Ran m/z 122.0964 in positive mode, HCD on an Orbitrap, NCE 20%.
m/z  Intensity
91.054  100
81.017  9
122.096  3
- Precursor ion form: [M+H]+
- Which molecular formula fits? C8H11N
- MS2 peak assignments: 91.054 C7H7+
- Which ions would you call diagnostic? 91.054 = benzyl/tropylium
- Compound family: Phenylmethylamines
- Putative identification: N-methylbenzylamine
- Which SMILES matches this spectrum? CNCc1ccccc1
